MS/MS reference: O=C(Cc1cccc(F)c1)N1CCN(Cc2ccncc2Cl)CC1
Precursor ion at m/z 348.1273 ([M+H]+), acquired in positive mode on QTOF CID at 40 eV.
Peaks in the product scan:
	109.045: 100 C7H6F+
	212.095: 74 C10H15ClN3+
	169.053: 30
	85.076: 29 C4H9N2+
	126.011: 16 C6H5ClN+
	206.098: 13 C12H13FNO+
	99.092: 11 C5H11N2+
	114.011: 10 C5H5ClN+
	305.085: 7 C16H15ClFN2O+
	210.080: 6 C10H13ClN3+
